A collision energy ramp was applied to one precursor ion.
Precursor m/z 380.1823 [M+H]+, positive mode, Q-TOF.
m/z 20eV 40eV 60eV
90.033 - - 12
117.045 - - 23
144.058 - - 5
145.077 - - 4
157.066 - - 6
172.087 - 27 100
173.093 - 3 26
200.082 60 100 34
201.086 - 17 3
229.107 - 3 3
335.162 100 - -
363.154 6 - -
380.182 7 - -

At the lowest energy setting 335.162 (C18H19N6O+) is the base peak; at the highest, 172.087 (C10H10N3+) is.
Product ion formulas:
335.162 C18H19N6O+, 200.082 C11H10N3O+, 172.087 C10H10N3+, 117.045 C7H5N2+, 90.033 C6H4N+
Suggest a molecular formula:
C19H21N7O2
Assigned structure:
c1cc(C(=O)N2CCc3c(cnn3C)C2C(N)=O)ccc1-c1n[nH]c(CC)n1
